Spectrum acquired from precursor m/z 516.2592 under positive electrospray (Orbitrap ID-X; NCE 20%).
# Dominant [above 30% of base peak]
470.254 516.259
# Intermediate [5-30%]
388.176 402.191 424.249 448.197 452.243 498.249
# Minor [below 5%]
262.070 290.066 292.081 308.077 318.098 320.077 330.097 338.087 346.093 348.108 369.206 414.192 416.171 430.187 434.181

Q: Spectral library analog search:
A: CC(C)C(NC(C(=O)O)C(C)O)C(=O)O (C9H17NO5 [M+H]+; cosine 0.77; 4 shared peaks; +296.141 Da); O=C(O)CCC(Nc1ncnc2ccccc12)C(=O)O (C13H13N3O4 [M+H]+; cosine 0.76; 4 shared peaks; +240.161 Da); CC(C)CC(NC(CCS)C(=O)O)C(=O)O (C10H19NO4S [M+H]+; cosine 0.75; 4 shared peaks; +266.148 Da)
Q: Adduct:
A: [M+H]+
Q: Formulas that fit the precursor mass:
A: C28H37NO8 (0.0 ppm), C23H41Cl2F6N (-0.2 ppm), C19H39FN5O8P (-0.2 ppm), C21H37N7O6S (-1.3 ppm); 105 CHNOPSFCl formulas within 5 ppm
Q: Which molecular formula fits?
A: C28H37NO8
Q: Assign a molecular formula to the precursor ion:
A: C28H38NO8+
Q: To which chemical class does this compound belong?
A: Carboxylic acids and derivatives / Amino acids, peptides, and analogues
Q: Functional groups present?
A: carboxylic acid; lactam; phenol; alcohol; benzene ring; prenyl
Q: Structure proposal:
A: CC(C)=CCCC(C)=CCCC1(C)Oc2c(c(O)cc3c2CN(C(CCC(=O)O)C(=O)O)C3=O)CC1O
